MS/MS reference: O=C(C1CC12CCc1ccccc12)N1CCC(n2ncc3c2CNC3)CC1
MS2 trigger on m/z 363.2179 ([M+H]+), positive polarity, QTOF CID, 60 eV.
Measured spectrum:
strong (>30%): 128.063 [C10H8+] 143.086 [C11H11+]
medium (5-30%): 82.066 [C5H8N+] 84.082 [C5H10N+] 110.072 [C5H8N3+] 115.055 [C9H7+] 117.071 [C9H9+] 127.055 [C10H7+] 141.071 [C11H9+]
weak (<5%): 91.056 [C7H7+] 95.061 [C5H7N2+] 152.064 [C12H8+] 153.070 [C12H9+] 155.087 [C12H11+] 171.081 [C12H11O+] 176.118 [C10H14N3+] 206.086
CCS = 193.0
